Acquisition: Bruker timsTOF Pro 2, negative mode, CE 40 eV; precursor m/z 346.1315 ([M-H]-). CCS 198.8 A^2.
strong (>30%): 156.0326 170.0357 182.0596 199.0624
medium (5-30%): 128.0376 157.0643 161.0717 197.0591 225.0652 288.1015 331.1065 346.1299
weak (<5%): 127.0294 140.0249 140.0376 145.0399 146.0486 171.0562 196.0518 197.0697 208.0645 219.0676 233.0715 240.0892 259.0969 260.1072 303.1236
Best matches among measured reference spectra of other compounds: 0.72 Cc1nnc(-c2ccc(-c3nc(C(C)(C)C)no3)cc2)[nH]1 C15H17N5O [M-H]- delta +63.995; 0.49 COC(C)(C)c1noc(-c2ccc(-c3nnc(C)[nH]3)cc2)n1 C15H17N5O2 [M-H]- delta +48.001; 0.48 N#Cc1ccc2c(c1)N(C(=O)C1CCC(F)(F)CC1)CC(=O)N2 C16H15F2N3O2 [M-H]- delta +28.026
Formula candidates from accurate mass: C19H17N5O2 (+1.6 ppm), C8H20ClF2N9O2 (-2.5 ppm), C12H26FNO7S (-7.6 ppm); 64 CHNOPSFCl formulas within 10 ppm
What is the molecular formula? C19H17N5O2
Major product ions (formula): 331.1065 C18H13N5O2-; 233.0715 C15H9N2O-; 161.0717 C9H9N2O-; 140.0249 C8H2N3-; 128.0376 C8H4N2-
Annotated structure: COc1ccc(Cc2noc(-c3ccc(-c4nnc(C)[nH]4)cc3)n2)cc1
Compound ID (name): 3-[(4-methoxyphenyl)methyl]-5-[4-(5-methyl-4H-1,2,4-triazol-3-yl)phenyl]-1,2,4-oxadiazole
